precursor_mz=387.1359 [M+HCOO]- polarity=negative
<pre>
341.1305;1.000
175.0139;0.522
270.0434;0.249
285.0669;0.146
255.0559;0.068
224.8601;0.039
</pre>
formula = C19H19FN2O3
precursor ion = C20H20FN2O5-
fragments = 341.1305 C19H18FN2O3-
neutral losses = CH2O2 (formic acid from the adduct) to 341.1305
rdbe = 11
smiles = CN1C(=O)C(C)(C)COc2cc(NC(=O)c3cccc(F)c3)ccc21
instrument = Orbitrap ID-X
collision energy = stepped or merged NCE 15/20/60
